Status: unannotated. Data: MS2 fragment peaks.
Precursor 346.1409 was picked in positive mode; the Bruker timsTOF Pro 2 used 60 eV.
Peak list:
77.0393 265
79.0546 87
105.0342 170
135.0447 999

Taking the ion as [M+H]+, the neutral mass is 346.1409 - 1.0073 = 345.1336 Da.
For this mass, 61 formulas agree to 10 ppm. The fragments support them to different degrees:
C14H20FN3O6 0.0 ppm, 100%
C10H19N9O3S +1.4 ppm, 100%
C17H19N3O5 +3.3 ppm, 100%
Fragment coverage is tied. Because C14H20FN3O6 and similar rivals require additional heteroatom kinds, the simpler C17H19N3O5 is chosen (+3.3 ppm; RDBE 10).
Assign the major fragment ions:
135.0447 C8H7O2+, loss of C9H13N3O3; methylenedioxybenzyl or methoxybenzoyl
105.0342 C7H5O+, loss of C10H15N3O4
79.0546 C6H7+, loss of C11H13N3O5
77.0393 C6H5+, loss of C11H15N3O5; phenyl
Final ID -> COC(=O)c1c(C)nn(CC(=O)NCc2ccc3c(c2)OCO3)c1C | C17H19N3O5
